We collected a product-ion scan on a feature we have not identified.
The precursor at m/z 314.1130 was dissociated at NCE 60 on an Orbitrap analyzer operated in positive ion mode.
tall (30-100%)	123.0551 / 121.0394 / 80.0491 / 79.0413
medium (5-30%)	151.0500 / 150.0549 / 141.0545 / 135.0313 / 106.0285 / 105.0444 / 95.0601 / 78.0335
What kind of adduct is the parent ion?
[M+H]+
Assign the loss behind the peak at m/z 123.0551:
C10H9NO3
Candidate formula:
C16H15N3O4
Substructure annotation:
ester, amide, methoxy, benzene ring, pyridine
Candidate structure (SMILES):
COc1cc(C=NNC(=O)c2ccncc2)ccc1OC(C)=O
